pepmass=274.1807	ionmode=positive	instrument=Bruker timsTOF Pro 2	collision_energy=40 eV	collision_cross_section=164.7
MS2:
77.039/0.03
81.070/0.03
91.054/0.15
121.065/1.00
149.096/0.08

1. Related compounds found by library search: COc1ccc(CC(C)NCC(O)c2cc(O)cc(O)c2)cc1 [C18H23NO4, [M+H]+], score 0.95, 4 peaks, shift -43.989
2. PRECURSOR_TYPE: [M+H-H2O]+
3. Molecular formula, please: C17H25NO3
4. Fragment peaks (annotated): 149.096 C10H13O+, 121.065 C8H9O+, 91.054 C7H7+, 81.070 C6H9+, 77.039 C6H5+
5. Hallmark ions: 91.054 = benzyl/tropylium, 77.039 = phenyl
6. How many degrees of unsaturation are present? 6
7. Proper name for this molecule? 2-(1-hydroxycyclopentyl)-N-[1-(3-methoxyphenyl)propan-2-yl]acetamide
8. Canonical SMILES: COc1cccc(CC(C)NC(=O)CC2(O)CCCC2)c1
